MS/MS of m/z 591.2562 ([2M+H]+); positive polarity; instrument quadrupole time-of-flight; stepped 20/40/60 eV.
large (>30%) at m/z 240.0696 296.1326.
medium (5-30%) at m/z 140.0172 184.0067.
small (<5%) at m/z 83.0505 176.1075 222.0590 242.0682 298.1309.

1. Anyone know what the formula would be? C15H21NO3S
2. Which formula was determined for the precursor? C30H43N2O6S2+
3. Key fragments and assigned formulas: 296.1326 C15H22NO3S+; 240.0696 C11H14NO3S+; 222.0590 C11H12NO2S+; 184.0067 C7H6NO3S+; 140.0172 C6H6NOS+
4. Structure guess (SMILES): CC1CC1C(=O)Nc1ccc(S(=O)(=O)C(C)(C)C)cc1
5. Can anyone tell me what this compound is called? 2-methyl-N-[4-(2-methylpropane-2-sulfonyl)phenyl]cyclopropane-1-carboxamide
